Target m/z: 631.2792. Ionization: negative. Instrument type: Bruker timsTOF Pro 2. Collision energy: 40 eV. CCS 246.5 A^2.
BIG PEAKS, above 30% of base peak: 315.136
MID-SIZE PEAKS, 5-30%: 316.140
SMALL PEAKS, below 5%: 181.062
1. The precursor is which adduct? [2M-H]-
2. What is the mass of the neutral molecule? 316.1423
3. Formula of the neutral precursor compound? C17H20N2O4
4. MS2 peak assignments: 315.136 C17H19N2O4-, 181.062 C8H9N2O3-
5. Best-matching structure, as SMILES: c1cc(O)ccc1CC(C)N(C)C(=O)c1c[nH]c(=O)cc1OC
